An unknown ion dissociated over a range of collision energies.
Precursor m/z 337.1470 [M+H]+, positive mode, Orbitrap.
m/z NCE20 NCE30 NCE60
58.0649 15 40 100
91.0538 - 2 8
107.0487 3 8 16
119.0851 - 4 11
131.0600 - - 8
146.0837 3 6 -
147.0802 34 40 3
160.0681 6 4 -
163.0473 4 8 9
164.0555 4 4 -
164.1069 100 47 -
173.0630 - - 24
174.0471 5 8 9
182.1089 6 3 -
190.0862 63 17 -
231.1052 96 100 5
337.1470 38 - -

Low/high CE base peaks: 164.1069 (C10H14NO+) / 58.0649 (C3H8N+).
Formula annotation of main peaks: 231.1052 C9H13F2N4O+; 190.0862 C11H12NO2+; 173.0630 C6H7F2N4+; 164.1069 C10H14NO+; 147.0802 C10H11O+; 119.0851 C9H11+; 107.0487 C7H7O+; 58.0649 C3H8N+
What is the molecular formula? C16H18F2N4O2
Proposed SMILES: CC1COc2ccccc2CN1C(=O)Nc1ccn(CC(F)F)n1
